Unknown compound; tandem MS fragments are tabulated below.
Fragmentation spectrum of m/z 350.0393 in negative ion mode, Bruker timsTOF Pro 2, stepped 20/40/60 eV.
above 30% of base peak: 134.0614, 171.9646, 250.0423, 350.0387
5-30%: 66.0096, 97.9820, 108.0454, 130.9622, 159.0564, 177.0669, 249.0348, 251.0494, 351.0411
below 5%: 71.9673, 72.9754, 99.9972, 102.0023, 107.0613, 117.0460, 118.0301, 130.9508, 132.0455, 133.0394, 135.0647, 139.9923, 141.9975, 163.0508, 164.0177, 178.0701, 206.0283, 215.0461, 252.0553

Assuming [M-H]-, subtracting the adduct gives 350.0393 + 1.0073 = 351.0466 Da for the neutral.
Formula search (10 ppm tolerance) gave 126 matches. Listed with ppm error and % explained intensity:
C10H14FN5O4S2 -1.6 ppm, 97%
C13H13N5O3S2 +1.7 ppm, 97%
C11H18N3O4PS2 -3.0 ppm, 96%
C11H15FN3O5PS +3.3 ppm, 97%
Candidate C13H13N5O3S2 preferred (+1.7 ppm, RDBE 10); candidates such as C10H14FN5O4S2 achieve the same coverage only with more heteroatom kinds.
Fragment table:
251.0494 C11H11N2O3S-, loss of C2HN3S
250.0423 C6H12N5O2S2-, loss of C7O
177.0669 C9H9N2O2-, loss of C4H3N3OS2
171.9646 C4H2N3OS2-, loss of C9H10N2O2
159.0564 C9H7N2O-, loss of C4H5N3O2S2
134.0614 C8H8NO-, loss of C5H4N4O2S2
97.9820 C2N3S-, loss of C11H12N2O3S
Pieces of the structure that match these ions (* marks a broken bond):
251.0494 *SCC(=O)N1CC(C(N)=O)Oc2ccccc21
177.0669 *N1CC(C(N)=O)Oc2ccccc21
171.9646 *C(=O)CSc1nnc(N)s1
134.0614 *C1CN(*)c2ccccc2O1
Output: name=4-{2-[(5-amino-1,3,4-thiadiazol-2-yl)sulfanyl]acetyl}-3,4-dihydro-2H-1,4-benzoxazine-2-carboxamide; formula=C13H13N5O3S2; smiles=NC(=O)C1CN(C(=O)CSc2nnc(N)s2)c2ccccc2O1
